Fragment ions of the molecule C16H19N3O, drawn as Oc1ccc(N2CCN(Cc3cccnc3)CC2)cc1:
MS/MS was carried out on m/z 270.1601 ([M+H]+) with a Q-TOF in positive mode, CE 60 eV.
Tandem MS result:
91.055/6; 92.051/6; 93.034/5; 94.042/8; 120.045/25; 121.053/55; 134.061/2; 136.076/100
Ion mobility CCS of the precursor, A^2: 169.7
